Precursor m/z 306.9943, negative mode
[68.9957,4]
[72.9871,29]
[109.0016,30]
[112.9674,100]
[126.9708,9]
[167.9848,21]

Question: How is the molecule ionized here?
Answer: [M-H]-
Question: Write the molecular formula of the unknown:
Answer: C9H7F3N4OS2
Question: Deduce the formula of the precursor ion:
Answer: C9H6F3N4OS2-
Question: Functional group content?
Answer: urea, thiophene, trifluoromethyl
Question: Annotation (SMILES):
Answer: O=C(NCc1cccs1)Nc1nnc(C(F)(F)F)s1
Question: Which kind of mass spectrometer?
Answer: Bruker timsTOF Pro 2
Question: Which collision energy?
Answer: 60 eV
Question: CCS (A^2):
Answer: 161.5
